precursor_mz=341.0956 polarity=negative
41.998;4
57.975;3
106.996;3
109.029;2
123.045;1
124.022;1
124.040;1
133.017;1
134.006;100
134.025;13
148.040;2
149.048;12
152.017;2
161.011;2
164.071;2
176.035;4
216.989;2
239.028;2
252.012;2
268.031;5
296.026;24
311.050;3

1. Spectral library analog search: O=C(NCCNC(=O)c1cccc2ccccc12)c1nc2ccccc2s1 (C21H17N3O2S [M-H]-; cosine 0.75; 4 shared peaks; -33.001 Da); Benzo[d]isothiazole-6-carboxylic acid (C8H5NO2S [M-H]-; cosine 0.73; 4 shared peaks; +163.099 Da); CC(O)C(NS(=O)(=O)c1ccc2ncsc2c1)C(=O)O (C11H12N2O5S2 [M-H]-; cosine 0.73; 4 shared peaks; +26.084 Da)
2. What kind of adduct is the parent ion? [M-H]-
3. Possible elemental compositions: C20H19ClO3 (+1.8 ppm), C12H20ClF5O3 (+2.2 ppm), C18H18N2O3S (-2.7 ppm), C10H17ClF2N6O3 (+2.9 ppm), C14H21ClF2O5 (-4.9 ppm); 46 CHNOPSFCl formulas within 5 ppm
4. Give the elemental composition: C18H18N2O3S
5. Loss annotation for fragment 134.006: C11H13NO3
6. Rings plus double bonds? 11
7. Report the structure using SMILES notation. COc1ccc(C(C)NC(=O)c2ccc3ncsc3c2)cc1OC
8. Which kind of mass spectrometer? Orbitrap ID-X
9. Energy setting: 60% (normalized)
